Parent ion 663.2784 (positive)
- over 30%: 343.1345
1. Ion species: [2M+Na]+
2. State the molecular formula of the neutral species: C16H18F2N4O
3. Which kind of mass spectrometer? Bruker timsTOF Pro 2
4. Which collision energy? stepped 20/40/60 eV
5. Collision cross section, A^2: 251.9
